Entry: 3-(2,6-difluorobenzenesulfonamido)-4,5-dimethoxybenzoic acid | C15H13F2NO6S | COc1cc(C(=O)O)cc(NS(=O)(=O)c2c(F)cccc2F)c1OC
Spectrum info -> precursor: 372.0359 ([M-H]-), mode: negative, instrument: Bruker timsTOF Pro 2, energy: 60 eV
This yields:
strong (>30%): 186.036 249.999
medium (5-30%): 93.016 113.021 158.040 166.029 214.031 222.003
weak (<5%): 136.040 138.035 194.024 277.993
Collision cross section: 175.5
